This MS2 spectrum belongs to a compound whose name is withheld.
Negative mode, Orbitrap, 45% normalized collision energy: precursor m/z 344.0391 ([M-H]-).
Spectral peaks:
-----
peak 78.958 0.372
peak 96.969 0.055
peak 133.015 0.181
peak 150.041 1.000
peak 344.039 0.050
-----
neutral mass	345.0474
fragments	96.969 H2O4P-, 78.958 O3P-
formula	C10H12N5O7P
smiles	O=C1N=C(N)N=C2C1N=CN2C1OC2COP(=O)(O)OC2C1O
